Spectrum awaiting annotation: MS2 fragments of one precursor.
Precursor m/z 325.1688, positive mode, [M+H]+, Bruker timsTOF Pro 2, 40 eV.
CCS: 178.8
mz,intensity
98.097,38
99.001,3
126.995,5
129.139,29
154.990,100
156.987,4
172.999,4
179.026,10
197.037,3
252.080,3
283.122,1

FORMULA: C17H25ClN2O2
GROUPS: amide, secondary amine, benzene ring, piperidine, aryl chloride
SMILES: c1(C(=O)N2CCCC(CNC)C2)cc(Cl)ccc1OC(C)C
